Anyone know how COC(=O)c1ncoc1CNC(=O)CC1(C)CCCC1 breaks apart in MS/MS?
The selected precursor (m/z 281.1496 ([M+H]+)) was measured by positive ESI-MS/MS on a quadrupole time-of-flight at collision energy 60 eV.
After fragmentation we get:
> 30 %:
82.0292 [C4H4NO+]	83.0862 [C6H11+]	96.0086 [C4H2NO2+]	97.0402 [C4H5N2O+]	110.0241 [C5H4NO2+]	125.0350 [C5H5N2O2+]
5–30 %:
112.0395 [C5H6NO2+]	140.0347 [C6H6NO3+]
Ion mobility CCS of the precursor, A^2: 165.1
